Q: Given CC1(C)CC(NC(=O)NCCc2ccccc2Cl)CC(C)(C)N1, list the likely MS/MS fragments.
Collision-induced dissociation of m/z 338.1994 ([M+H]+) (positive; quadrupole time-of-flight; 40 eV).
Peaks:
	79.0546  2
	81.0700  18
	84.0809  100
	95.0857  5
	123.1174  35
	139.0313  12
	140.1438  6
	167.1194  3
	183.1507  3
	199.0636  5
CCS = 178.1
